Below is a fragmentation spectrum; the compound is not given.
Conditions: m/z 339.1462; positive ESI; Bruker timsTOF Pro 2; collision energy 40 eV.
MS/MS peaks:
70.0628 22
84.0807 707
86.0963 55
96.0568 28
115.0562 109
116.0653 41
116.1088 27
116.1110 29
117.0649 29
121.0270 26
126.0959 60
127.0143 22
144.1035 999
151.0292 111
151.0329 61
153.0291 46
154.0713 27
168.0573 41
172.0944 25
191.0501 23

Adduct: [M+H]+
Neutral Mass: 338.1397
Precursor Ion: C17H24ClN2O3+
Fragments: 151.0329 C9H8Cl+; 144.1035 C7H14NO2+; 115.0562 C9H7+; 86.0963 C5H12N+; 84.0807 C5H10N+
Formula: C17H23ClN2O3
Rdbe: 7
Groups: amide; methoxy; benzene ring; aryl chloride
Smiles: COCC(=O)NC(C(=O)NC1CC1c1cccc(Cl)c1)C(C)C
Name: (2S)-N-[2-(3-chlorophenyl)cyclopropyl]-2-(2-methoxyacetamido)-3-methylbutanamide
